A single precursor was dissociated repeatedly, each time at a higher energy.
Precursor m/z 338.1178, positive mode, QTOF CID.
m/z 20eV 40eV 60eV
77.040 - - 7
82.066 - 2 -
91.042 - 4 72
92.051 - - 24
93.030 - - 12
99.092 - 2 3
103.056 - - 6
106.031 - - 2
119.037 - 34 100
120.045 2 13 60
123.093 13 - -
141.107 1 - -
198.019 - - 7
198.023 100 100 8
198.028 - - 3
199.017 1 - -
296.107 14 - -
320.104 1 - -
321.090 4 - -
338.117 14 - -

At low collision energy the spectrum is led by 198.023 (C8H8NO3S+); at high energy, 119.037 (C7H5NO+) takes over.
Precursor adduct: [M+H]+. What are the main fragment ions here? 296.107 C13H18N3O3S+; 198.023 C8H8NO3S+; 123.093 C7H11N2+; 120.045 C7H6NO+; 119.037 C7H5NO+; 92.051 C6H6N+; 91.042 C6H5N+. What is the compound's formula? C15H19N3O4S. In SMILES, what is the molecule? CS(=O)(=O)Nc1ccc(C(=O)N2C3CCC2CC(=O)NC3)cc1.
